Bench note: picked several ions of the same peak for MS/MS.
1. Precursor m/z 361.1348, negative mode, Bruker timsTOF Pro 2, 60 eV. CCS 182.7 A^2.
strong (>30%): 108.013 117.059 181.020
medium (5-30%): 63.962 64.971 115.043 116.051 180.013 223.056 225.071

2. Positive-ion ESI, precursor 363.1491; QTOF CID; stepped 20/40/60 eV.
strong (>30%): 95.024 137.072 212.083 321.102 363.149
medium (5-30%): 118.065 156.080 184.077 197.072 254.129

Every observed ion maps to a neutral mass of 362.1421 from 361.1348 as [M-H]-, 362.1418 from 363.1491 as [M+H]+.
Formula: C17H22N4O3S
Fragments: from the [M+H]+ precursor, 321.102 C14H17N4O3S+; 212.083 C12H10N3O+; 197.072 C12H9N2O+; 137.072 C7H9N2O+; 95.024 C4H3N2O+
Smiles: CCNS(=O)(=O)c1ccc2c(c1)N(C(=O)c1cnn(C(C)C)c1)CC2
Name: N-ethyl-1-[1-(propan-2-yl)-1H-pyrazole-4-carbonyl]-2,3-dihydro-1H-indole-6-sulfonamide
